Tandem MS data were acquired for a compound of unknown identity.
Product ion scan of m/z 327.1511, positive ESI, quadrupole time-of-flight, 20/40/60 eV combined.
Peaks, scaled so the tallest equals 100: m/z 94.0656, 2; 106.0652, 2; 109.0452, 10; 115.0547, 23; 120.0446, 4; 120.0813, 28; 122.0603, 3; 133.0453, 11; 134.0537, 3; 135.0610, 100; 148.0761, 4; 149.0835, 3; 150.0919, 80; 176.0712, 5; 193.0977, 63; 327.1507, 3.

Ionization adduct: [M+H]+. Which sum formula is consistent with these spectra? C19H19FN2O2. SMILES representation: CN1CCOc2ccc(C(=O)NC3CCc4cc(F)ccc43)cc21.
